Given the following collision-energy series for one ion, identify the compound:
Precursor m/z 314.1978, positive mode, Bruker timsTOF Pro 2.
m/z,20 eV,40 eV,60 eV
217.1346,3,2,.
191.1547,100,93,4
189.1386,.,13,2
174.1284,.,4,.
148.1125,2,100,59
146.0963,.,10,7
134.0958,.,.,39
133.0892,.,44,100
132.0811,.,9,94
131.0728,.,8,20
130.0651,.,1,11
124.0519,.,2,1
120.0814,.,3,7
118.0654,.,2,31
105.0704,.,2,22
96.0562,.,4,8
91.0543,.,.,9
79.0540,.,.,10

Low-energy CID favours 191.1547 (C12H19N2+), whereas high-energy CID favours 133.0892 (C9H11N+).
Question: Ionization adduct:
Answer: [M+H]+
Question: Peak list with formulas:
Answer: 191.1547 C12H19N2+; 189.1386 C12H17N2+; 148.1125 C10H14N+; 133.0892 C9H11N+; 132.0811 C9H10N+; 131.0728 C9H9N+; 130.0651 C9H8N+; 118.0654 C8H8N+
Question: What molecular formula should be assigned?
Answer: C17H23N5O
Question: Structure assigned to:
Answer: 4-(2,3-dimethylphenyl)-N-(1-methyl-1H-pyrazol-4-yl)piperazine-1-carboxamide
Question: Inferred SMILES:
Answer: Cc1cccc(N2CCN(C(=O)Nc3cnn(C)c3)CC2)c1C
